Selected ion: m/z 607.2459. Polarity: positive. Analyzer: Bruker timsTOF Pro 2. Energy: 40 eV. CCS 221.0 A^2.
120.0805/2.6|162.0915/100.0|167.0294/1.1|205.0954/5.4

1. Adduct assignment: [2M+H]+
2. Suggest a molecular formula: C13H16F3N3O2
3. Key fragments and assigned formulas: 162.0915 C10H12NO+
4. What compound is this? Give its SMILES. CC(=O)Nc1cccc(C(C)NC(=O)NCC(F)(F)F)c1
